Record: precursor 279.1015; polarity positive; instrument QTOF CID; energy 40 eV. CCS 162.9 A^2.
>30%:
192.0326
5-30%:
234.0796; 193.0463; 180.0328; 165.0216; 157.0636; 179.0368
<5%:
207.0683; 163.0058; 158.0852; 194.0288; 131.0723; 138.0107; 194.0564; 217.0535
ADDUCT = [M+H]+
PRECURSOR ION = C13H16ClN4O+
FORMULA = C13H15ClN4O
GROUPS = amide; aniline nitrogen; benzene ring; pyrimidine; aryl chloride
SMILES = CC(C)(CNc1ncnc2cc(Cl)ccc12)C(N)=O
